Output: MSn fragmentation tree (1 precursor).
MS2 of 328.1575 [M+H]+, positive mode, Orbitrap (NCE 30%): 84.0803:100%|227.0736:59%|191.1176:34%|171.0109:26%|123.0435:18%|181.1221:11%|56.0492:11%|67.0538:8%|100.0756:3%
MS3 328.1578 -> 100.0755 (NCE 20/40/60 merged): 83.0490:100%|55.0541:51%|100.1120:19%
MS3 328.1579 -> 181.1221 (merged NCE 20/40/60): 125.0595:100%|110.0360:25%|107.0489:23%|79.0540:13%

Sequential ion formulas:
C16H26NO4S+ -(C11H16O3S)-> C5H10NO+
Formula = C16H25NO4S
Smiles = CCCCOc1ccc(S(=O)(=O)NCC2CCCO2)cc1C
Name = [(4-butoxy-3-methylphenyl)sulfonyl](oxolan-2-ylmethyl)amine
